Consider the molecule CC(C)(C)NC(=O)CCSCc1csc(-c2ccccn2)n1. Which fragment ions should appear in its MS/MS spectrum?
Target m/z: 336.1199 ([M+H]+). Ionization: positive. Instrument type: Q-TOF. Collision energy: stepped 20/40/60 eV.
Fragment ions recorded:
Strong [above 30% of base peak]	175.033 [C9H7N2S+],336.120 [C16H22N3OS2+]
Medium [5-30%]	280.058 [C12H14N3OS2+],209.021 [C9H9N2S2+],105.045,263.033 [C12H11N2OS2+],262.048 [C12H12N3S2+]
Weak [below 5%]	70.996 [C3H3S+]
